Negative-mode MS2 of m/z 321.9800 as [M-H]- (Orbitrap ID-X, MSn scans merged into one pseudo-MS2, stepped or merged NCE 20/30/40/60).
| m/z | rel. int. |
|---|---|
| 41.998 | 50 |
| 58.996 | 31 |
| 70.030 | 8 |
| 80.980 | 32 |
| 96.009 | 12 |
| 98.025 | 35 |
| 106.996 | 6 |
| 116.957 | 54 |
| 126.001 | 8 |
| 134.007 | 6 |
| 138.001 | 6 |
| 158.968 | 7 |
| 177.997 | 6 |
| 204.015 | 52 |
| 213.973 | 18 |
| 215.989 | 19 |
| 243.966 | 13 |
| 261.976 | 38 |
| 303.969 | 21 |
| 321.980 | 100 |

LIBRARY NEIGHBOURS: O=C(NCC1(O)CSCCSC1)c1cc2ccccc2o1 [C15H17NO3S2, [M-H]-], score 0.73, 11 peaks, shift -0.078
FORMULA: C11H14ClNO2S3
FRAGMENTS: 261.976 C9H9ClNO2S2-, 204.015 C7H10NO2S2-, 116.957 C4H2ClS-, 98.025 C4H4NO2-, 41.998 CNO-
SMILES: O=C(NCC1(O)CSCCSC1)c1ccc(Cl)s1
